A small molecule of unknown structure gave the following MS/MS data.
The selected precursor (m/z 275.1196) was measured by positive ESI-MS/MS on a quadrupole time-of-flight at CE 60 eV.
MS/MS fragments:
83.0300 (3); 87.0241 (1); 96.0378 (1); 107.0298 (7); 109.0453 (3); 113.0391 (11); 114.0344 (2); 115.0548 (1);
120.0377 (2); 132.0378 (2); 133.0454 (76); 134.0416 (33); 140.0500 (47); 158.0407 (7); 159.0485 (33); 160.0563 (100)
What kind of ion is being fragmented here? [M+H]+. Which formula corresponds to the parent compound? C15H15FN2O2. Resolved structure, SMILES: O=C(O)C1CCN(Cc2cc(F)cc3cccnc23)C1.
